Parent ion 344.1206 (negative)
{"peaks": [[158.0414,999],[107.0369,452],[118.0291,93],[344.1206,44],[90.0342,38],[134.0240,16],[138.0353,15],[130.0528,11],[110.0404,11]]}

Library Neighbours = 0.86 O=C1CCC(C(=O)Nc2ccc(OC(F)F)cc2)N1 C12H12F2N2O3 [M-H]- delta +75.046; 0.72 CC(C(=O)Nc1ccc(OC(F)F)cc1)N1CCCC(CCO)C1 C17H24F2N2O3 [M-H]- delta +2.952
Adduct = [M-H]-
Formula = C18H17F2N3O2
Smiles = CCn1cc(NC(=O)Nc2ccc(OC(F)F)cc2)c2ccccc21
Instrument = Orbitrap ID-X
Collision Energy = stepped or merged NCE 15/20/60
